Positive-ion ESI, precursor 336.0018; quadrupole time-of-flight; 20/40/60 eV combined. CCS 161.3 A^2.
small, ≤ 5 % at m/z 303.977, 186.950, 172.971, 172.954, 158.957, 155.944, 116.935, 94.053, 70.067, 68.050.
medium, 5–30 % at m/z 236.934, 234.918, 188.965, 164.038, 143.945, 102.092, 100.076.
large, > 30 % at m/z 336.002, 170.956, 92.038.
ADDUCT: [M+H]+
FORMULA: C10H14BrN3O3S
FRAGMENTS: 236.934 C5H6BrN2O2S+; 170.956 C5H4BrN2+; 92.038 C5H4N2+
RDBE: 5
GROUPS: methoxy; sulfonamide; pyridine; pyrrolidine; aryl bromide
SMILES: COC1CCN(S(=O)(=O)c2cc(Br)cnc2N)C1
